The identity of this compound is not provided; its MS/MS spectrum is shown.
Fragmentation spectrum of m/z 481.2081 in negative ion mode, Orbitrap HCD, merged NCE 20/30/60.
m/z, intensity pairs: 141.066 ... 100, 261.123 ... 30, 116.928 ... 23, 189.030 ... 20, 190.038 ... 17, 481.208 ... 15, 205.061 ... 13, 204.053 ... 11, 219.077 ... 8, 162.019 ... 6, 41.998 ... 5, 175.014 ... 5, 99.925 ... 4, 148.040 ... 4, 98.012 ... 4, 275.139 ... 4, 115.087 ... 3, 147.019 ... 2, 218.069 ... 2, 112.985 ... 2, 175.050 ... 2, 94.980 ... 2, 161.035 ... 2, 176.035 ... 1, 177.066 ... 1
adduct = [M-H]-
neutral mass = 482.2165
precursor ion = C25H29N4O6-
fragments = 261.123 C14H17N2O3-, 205.061 C10H9N2O3-, 190.038 C9H6N2O3-, 189.030 C9H5N2O3-, 141.066 C6H9N2O2-
diagnostic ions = 41.998 = cyanate
formula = C25H30N4O6
rdbe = 13
class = Amino acids, peptides, and analogues
groups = amide; phenol; methoxy; benzene ring; pyrimidine
smiles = COc1cc2ncn(CC(=O)NC(C(=O)NCCc3ccc(O)cc3)C(C)C)c(=O)c2cc1OC
